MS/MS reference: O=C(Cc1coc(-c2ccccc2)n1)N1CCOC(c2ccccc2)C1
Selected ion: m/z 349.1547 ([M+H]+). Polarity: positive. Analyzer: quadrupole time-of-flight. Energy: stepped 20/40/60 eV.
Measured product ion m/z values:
Mass	Relative intensity
77.039	13
103.055	61
105.034	17
130.066	17
146.097	16
158.061	14
164.107	52
186.056	12
219.150	13
229.098	43
331.145	40
349.155	100
Ion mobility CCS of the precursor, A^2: 187.7
